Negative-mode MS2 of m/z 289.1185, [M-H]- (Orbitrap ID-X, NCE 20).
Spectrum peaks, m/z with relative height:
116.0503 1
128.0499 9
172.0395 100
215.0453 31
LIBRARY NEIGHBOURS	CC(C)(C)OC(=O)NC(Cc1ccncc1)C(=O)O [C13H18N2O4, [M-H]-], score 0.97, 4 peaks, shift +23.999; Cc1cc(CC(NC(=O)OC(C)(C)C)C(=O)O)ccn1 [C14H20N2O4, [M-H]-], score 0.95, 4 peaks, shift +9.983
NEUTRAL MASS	290.1267
CANDIDATE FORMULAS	C15H18N2O4 (-3.0 ppm), C14H21F2O2P (+3.6 ppm), C15H24ClFS (-4.7 ppm); 14 CHNOPSFCl formulas within 5 ppm
FORMULA	C15H18N2O4
FRAGMENTS	215.0453 C11H7N2O3-, 172.0395 C10H6NO2-, 128.0499 C9H6N-
SMILES	CC(C)(C)OC(=O)NC(Cc1ccc(C#N)cc1)C(=O)O
